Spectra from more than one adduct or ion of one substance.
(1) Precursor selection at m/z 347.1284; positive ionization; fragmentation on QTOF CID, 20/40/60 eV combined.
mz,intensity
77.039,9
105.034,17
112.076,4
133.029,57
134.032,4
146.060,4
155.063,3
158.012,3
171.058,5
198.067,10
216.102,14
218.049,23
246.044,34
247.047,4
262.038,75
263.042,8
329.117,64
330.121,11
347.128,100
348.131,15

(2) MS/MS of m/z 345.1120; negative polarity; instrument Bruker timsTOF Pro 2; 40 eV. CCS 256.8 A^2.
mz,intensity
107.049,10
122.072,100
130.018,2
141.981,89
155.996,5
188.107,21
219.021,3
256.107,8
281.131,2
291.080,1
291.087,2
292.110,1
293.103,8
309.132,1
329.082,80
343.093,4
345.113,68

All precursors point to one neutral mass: 346.1211 from 347.1284 as [M+H]+, 346.1193 from 345.1120 as [M-H]-.
formula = C17H19ClN4O2
fragments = from the [M+H]+ precursor, 329.117 C17H18ClN4O+, 262.038 C12H9ClN3O2+, 246.044 C12H9ClN3O+, 218.049 C11H9ClN3+, 133.029 C8H5O2+
smiles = Cn1cc(Cl)c(NC(=O)c2cccc(C(=O)N3CCCCC3)c2)n1
